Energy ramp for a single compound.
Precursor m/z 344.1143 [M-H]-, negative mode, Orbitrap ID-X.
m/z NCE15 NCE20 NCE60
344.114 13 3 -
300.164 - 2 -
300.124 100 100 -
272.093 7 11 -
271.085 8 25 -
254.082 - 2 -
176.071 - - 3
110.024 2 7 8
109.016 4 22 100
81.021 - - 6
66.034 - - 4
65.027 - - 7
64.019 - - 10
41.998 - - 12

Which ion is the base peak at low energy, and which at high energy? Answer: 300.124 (C17H18NO4-) and 109.016 (C5H3NO2-), respectively.
- Major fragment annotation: 300.124 C17H18NO4-, 272.093 C15H14NO4-, 271.085 C15H13NO4-, 109.016 C5H3NO2-, 41.998 CNO-
- Which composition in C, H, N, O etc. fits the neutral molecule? C18H19NO6
- Compound: 5-{[(5-ethoxy-2-methyl-2,3-dihydro-1-benzofuran-6-yl)methyl]carbamoyl}furan-2-carboxylic acid
- Enter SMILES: CCOc1cc2c(cc1CNC(=O)c1ccc(C(=O)O)o1)OC(C)C2
